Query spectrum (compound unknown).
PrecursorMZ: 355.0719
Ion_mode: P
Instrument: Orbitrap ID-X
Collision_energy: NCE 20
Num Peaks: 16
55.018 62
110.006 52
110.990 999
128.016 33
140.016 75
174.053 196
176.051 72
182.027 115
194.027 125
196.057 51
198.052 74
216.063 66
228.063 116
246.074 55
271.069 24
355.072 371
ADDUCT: [M+H]+
FORMULA: C16H13F3N2O2S
SMILES: O=C(Nc1ccccc1C(F)(F)F)C1CN(C(=O)c2cccs2)C1
